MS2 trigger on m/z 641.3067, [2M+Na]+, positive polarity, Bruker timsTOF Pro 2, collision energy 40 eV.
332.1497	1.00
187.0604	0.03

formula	C17H19N5O
groups	urea; benzene ring
smiles	O=C(NCc1nnc2n1CCC2)N1CC=C(c2ccccc2)C1
